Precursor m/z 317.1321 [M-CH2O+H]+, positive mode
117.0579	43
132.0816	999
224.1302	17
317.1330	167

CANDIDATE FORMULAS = C18H22N2O3S (+0.8 ppm), C10H18N8O6 (+1.3 ppm), C16H19FN6S (-6.4 ppm), C14H23F4O3P (+9.5 ppm); 77 CHNOPSFCl formulas within 10 ppm
FORMULA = C18H22N2O3S
FRAGMENTS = 132.0816 C9H10N+; 117.0579 C8H7N+
GROUPS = methoxy; sulfonamide; benzene ring; pyridine; piperidine
SMILES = COc1ccc(C)cc1S(=O)(=O)N1CCC(c2ccncc2)CC1
INSTRUMENT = Bruker timsTOF Pro 2
COLLISION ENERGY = 20 eV
CCS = 165.8
